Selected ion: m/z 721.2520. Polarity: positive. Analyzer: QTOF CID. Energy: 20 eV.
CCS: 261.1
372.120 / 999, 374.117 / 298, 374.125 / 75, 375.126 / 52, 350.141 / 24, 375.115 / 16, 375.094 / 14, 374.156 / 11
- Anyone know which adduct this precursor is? [2M+Na]+
- Provide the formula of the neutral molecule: C16H20ClN5O2
